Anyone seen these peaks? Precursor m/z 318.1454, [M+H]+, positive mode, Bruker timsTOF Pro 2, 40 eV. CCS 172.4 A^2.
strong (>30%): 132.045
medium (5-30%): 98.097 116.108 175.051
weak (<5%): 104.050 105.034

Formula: C16H19N3O4
Groups: amide; alcohol; benzene ring; piperidine; pyrimidine
Smiles: C1(C)CN(C(=O)Cn2c(=O)[nH]c(=O)c3ccccc32)CCC1O
Name: 1-[2-(4-hydroxy-3-methylpiperidin-1-yl)-2-oxoethyl]-1,2,3,4-tetrahydroquinazoline-2,4-dione
